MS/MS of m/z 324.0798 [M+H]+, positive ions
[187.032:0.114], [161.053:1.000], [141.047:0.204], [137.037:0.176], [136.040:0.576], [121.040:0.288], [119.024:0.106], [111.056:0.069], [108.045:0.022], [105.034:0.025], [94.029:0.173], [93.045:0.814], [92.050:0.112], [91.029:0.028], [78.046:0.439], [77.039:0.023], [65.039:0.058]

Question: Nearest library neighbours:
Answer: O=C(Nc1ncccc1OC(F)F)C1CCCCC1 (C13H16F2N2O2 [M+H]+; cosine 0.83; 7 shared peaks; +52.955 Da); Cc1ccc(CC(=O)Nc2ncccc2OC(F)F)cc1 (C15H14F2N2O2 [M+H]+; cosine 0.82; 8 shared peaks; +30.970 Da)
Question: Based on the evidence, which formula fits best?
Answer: C14H11F2N3O4
Question: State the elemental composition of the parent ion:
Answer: C14H12F2N3O4+
Question: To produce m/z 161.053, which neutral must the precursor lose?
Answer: C8H5NO3
Question: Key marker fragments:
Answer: 77.039 = phenyl
Question: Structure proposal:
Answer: O=C(Cc1ccccc1[N+](=O)[O-])Nc1ncccc1OC(F)F
Question: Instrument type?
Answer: Bruker timsTOF Pro 2
Question: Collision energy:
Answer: 40 eV
Question: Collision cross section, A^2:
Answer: 163.3
